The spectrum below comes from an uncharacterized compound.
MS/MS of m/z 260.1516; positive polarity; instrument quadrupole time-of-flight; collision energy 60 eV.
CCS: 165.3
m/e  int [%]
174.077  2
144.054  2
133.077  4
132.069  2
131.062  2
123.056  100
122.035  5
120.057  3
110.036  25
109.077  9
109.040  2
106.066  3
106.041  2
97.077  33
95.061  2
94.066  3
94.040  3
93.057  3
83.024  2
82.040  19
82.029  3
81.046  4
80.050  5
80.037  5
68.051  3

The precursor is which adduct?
[M+H]+
Which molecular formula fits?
C13H17N5O
SMILES:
Cc1cc(C(=O)Nc2ccnn2CC2CC2)n(C)n1
